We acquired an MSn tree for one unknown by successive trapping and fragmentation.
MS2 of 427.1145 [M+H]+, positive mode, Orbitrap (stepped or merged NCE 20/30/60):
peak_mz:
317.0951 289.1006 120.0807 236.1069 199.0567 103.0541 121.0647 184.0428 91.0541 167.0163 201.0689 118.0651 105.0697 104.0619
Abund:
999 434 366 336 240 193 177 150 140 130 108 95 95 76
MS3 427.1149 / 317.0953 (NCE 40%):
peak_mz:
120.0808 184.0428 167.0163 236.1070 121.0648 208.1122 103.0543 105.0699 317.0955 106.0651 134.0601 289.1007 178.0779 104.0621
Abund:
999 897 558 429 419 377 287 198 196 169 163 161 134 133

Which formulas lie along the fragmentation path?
C22H23N2O3S2+, minus C6H6S gives C16H17N2O3S+
FORMULA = C22H22N2O3S2
SMILES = NS(=O)(=O)c1ccc(CCNC(=O)C(Sc2ccccc2)c2ccccc2)cc1
